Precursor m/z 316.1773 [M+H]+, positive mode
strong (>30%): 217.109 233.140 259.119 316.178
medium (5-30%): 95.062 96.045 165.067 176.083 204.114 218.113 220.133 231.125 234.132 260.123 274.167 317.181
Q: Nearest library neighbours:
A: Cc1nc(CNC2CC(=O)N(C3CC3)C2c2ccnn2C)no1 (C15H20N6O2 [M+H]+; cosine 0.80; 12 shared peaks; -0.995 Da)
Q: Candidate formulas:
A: C16H21N5O2 (+1.6 ppm), C15H26ClN3O2 (-4.2 ppm), C8H26ClN9S (-6.4 ppm), C9H26FN7S2 (+8.0 ppm), C14H20F3N5 (+9.3 ppm); 24 CHNOPSFCl formulas within 10 ppm
Q: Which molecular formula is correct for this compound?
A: C16H21N5O2
Q: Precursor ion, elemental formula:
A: C16H22N5O2+
Q: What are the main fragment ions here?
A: 274.167 C14H20N5O+, 259.119 C13H15N4O2+, 233.140 C12H17N4O+, 231.125 C12H15N4O+, 217.109 C11H13N4O+, 204.114 C11H14N3O+, 165.067 C8H9N2O2+, 96.045 C5H6NO+
Q: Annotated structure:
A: Cc1cc(CNC2CC(=O)N(C3CC3)C2c2ccnn2C)on1
Q: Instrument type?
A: Bruker timsTOF Pro 2
Q: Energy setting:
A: 20 eV
Q: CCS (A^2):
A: 171.6
